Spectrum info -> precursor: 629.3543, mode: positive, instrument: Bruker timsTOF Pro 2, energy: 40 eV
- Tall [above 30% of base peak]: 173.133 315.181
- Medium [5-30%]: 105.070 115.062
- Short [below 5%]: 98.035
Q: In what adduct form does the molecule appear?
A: [2M+H]+
Q: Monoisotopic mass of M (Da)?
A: 314.1743
Q: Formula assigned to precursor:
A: C34H45N8O4+
Q: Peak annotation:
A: 315.181 C17H23N4O2+, 173.133 C13H17+, 105.070 C8H9+
Q: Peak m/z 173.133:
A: C13H17+
Q: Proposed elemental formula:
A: C17H22N4O2
Q: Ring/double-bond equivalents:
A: 9
Q: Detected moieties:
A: amide; benzene ring
Q: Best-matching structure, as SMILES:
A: Cc1ccccc1C1(C(=O)NCc2n[nH]c(=O)[nH]2)CCCCC1
